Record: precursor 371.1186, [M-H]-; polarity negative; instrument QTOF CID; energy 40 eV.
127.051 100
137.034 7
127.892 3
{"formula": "C18H20N4O3S", "fragments": "127.051 C5H7N2O2-", "smiles": "CC(=O)N(c1ccc(C)cc1)c1nc(Cn2c(C(C)C)noc2=O)cs1"}
